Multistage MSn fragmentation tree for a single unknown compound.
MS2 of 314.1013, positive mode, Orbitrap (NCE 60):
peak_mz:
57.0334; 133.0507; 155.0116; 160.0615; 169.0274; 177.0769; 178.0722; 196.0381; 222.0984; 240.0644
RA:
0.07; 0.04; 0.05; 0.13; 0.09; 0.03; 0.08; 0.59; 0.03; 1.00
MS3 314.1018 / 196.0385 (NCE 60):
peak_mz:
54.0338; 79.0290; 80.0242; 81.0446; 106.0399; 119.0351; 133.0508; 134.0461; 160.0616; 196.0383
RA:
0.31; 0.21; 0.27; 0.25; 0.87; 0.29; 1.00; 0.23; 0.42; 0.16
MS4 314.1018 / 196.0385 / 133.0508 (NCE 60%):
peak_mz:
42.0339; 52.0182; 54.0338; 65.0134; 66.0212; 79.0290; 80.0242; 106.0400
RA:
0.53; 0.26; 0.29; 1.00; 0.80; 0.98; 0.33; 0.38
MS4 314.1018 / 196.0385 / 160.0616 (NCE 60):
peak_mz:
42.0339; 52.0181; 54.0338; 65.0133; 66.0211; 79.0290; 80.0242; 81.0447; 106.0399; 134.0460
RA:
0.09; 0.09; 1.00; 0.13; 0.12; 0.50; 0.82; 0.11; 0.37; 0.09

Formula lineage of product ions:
C12H17ClN5O3+, minus C5H10O3 gives C7H7ClN5+, minus CH2ClN gives C6H5N4+
C12H17ClN5O3+, minus C5H10O3 gives C7H7ClN5+, minus ClH gives C7H6N5+
{"adduct": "[M+H]+", "formula": "C12H16ClN5O3", "smiles": "O1CCN(c2nc3c(Cl)ncn(CC(O)CO)c-3n2)CC1"}
